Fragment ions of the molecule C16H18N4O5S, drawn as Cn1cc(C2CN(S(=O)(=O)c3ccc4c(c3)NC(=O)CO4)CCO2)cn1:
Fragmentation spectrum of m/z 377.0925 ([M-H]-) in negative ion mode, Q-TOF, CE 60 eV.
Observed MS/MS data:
(89.0276 : 60)  (92.0259 : 20)  (117.0228 : 196)  (118.0298 : 150)  (119.0379 : 798)  (133.0165 : 33)  (135.0331 : 138)  (146.0248 : 173)  (147.0328 : 999)
Ion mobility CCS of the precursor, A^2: 179.6
